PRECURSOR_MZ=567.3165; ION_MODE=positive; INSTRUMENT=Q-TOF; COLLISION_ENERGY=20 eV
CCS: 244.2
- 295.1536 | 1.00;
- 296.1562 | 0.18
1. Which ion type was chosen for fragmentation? [2M+Na]+
2. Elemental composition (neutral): C15H20N4O
3. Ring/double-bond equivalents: 8
